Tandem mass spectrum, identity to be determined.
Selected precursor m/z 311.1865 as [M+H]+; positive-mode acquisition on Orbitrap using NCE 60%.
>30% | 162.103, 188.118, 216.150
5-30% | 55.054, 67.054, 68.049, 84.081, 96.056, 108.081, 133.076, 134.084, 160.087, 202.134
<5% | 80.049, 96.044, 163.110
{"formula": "C18H22N4O", "smiles": "c1cccc(OCC2CCN(c3cc(C)nc(C4CC4)n3)C2)n1"}
